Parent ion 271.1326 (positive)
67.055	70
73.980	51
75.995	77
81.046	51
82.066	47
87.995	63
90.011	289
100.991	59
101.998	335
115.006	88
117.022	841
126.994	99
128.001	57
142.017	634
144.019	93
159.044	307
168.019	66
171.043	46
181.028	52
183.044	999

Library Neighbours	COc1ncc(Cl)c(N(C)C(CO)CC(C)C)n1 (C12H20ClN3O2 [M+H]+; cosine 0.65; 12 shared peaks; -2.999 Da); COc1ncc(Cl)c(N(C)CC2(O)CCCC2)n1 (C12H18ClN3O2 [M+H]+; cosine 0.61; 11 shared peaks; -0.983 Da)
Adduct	[M+H]+
Candidate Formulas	C12H19ClN4O (+2.2 ppm), C10H15FN6O2 (+4.7 ppm), C8H23N4O2PS (-9.7 ppm); 24 CHNOPSFCl formulas within 10 ppm
Formula	C12H19ClN4O
Fragments	183.044 C7H8ClN4+; 159.044 C5H8ClN4+; 142.017 C5H5ClN3+; 115.006 C4H4ClN2+; 67.055 C5H7+
Rdbe	5
Smiles	CCOC1CCCC1Nc1ncc(Cl)c(NC)n1
Instrument	Bruker timsTOF Pro 2
Collision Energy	60 eV
Ccs	160.8
